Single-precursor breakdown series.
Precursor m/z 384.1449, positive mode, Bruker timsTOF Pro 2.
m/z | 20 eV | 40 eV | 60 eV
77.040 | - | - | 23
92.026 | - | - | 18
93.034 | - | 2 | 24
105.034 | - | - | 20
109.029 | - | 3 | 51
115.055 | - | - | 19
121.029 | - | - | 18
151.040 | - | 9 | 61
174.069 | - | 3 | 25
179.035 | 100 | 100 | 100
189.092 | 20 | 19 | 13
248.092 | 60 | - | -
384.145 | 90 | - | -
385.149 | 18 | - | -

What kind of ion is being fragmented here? [M+H]+
Label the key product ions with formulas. 248.092 C13H14NO4+; 189.092 C12H13O2+; 179.035 C9H7O4+; 174.069 C11H10O2+; 151.040 C8H7O3+; 121.029 C7H5O2+; 115.055 C9H7+; 109.029 C6H5O2+
Which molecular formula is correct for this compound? C21H21NO6
2D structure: O=C(O)COc1cccc(C(=O)N2CCCC2c2cccc3c2OCCO3)c1
Putative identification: 2-{3-[2-(2,3-dihydro-1,4-benzodioxin-5-yl)pyrrolidine-1-carbonyl]phenoxy}acetic acid
